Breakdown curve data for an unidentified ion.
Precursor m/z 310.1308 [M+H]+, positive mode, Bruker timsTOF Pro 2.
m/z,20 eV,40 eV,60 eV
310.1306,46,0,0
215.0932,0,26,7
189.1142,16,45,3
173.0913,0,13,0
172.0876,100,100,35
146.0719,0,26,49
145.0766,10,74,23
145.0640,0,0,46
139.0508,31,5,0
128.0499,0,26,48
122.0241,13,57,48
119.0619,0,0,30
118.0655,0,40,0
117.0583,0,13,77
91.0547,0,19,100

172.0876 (C10H10N3+) is most intense at low collision energy but is overtaken by 91.0547 (C7H7+) at high collision energy.
FRAGMENTS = 215.0932 C11H11N4O+; 189.1142 C10H13N4+; 172.0876 C10H10N3+; 146.0719 C8H8N3+; 139.0508 C6H7N2O2+; 128.0499 C9H6N+; 122.0241 C6H4NO2+; 119.0619 C7H7N2+
FORMULA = C16H15N5O2
SMILES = CC(NC(=O)c1cnccc1O)c1ccc(-n2cncn2)cc1
